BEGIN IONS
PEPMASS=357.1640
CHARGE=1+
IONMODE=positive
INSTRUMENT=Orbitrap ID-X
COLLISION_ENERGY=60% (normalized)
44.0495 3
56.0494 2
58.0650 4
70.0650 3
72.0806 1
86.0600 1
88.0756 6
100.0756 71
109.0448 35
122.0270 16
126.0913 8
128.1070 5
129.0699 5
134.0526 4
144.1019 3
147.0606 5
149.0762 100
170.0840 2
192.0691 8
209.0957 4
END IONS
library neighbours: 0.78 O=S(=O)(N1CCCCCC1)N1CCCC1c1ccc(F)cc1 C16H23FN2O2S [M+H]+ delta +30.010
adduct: [M+H]+
neutral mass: 356.1570
candidate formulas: C17H25FN2O3S (-0.8 ppm), C7H21ClF4N10 (-2.3 ppm), C18H26FO4P (+4.1 ppm), C17H28ClF3S (+4.2 ppm); 34 CHNOPSFCl formulas within 5 ppm
formula: C17H25FN2O3S
diagnostic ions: 109.0448 = fluorobenzyl, 100.0756 = methylene-morpholinium
groups: tertiary amine; sulfonamide; benzene ring; morpholine; aryl fluoride
smiles: O=S(=O)(CCCN1CCOCC1)NC1CCCc2ccc(F)cc21
